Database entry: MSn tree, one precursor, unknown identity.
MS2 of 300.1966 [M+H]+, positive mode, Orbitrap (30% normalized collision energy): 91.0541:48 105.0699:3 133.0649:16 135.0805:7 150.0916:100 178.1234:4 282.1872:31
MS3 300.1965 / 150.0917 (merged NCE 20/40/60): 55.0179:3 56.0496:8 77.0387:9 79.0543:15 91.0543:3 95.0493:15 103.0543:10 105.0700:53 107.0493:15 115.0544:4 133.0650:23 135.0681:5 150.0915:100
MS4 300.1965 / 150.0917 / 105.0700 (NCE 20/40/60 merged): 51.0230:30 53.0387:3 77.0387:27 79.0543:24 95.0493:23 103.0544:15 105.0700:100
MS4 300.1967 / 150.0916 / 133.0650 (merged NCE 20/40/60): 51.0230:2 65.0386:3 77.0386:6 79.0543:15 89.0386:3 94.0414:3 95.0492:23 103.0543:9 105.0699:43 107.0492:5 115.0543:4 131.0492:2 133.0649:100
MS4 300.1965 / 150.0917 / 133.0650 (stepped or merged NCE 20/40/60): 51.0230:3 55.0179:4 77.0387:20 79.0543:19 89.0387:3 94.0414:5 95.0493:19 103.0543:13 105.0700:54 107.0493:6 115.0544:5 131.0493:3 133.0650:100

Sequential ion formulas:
C19H26NO2+, minus C10H14O gives C9H12NO+, minus CH3NO gives C8H9+
C19H26NO2+, minus C10H14O gives C9H12NO+, minus H3N gives C9H9O+
C19H26NO2+, minus C10H14O gives C9H12NO+, minus H3N gives C9H9O+
{"formula": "C19H25NO2", "class": "Benzenoids > Benzene and substituted derivatives > Phenylpropanes", "name": "Lopac-N-153", "smiles": "CC(CCc1ccccc1)NC(C)C(O)c1ccc(O)cc1"}
